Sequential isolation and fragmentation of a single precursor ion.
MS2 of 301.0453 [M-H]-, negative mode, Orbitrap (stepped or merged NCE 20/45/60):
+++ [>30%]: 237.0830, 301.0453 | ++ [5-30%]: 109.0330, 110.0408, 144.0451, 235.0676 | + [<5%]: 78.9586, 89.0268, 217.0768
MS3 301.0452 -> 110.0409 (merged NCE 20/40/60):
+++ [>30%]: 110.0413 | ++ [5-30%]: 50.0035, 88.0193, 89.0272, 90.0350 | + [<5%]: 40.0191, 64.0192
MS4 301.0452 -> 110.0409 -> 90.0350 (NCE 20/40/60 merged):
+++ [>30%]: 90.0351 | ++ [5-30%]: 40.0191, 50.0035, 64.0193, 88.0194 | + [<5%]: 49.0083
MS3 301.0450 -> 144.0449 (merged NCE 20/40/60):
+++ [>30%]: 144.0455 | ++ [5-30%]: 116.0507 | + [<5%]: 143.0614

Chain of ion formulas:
C15H10FN2O2S- -(C9H5NO2S)-> C6H5FN- -(FH)-> C6H4N-
Based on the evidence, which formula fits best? C15H11FN2O2S. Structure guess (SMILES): N(c1cccc(F)c1)S(=O)(=O)c1ccc2ncccc2c1.
